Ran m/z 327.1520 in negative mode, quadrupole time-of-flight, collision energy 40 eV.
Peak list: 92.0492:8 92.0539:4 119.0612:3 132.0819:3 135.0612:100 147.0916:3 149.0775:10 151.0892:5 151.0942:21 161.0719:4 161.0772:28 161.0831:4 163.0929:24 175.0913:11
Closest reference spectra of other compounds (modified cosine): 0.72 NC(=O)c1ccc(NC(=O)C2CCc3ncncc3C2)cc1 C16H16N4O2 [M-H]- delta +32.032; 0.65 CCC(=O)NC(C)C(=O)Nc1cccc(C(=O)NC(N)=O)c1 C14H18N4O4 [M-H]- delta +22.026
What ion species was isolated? [M-H]-
Exact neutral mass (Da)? 328.1587
Formula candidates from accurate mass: C11H23ClF2N6O (+0.9 ppm), C19H21FN2O2 (+1.7 ppm), C11H20N8O4 (-4.5 ppm), C14H27F2O4P (-6.8 ppm); 41 CHNOPSFCl formulas within 10 ppm
Candidate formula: C19H21FN2O2
SMILES: CC1(C)C(c2cccc(F)c2)CCN1Cc1ncccc1C(=O)O
